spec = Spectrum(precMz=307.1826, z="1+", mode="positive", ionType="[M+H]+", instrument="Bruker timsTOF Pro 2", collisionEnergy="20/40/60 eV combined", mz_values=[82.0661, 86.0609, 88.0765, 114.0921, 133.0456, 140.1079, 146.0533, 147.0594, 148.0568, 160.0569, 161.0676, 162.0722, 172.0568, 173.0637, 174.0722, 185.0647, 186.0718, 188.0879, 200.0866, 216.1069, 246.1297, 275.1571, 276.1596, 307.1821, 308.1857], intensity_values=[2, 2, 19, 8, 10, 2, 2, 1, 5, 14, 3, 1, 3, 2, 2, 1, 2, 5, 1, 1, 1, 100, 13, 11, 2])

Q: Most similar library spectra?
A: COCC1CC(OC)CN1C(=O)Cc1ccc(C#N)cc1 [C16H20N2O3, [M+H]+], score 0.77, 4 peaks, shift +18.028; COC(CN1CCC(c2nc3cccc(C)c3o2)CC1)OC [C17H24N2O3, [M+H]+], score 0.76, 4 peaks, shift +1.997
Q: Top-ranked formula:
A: C17H23FN2O2
Q: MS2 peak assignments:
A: 275.1571 C16H20FN2O+, 188.0879 C12H11FN+, 160.0569 C10H7FN+, 148.0568 C9H7FN+, 133.0456 C9H6F+, 114.0921 C6H12NO+, 88.0765 C4H10NO+
Q: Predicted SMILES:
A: COC(CN1CCC(c2c[nH]c3cc(F)ccc23)CC1)OC
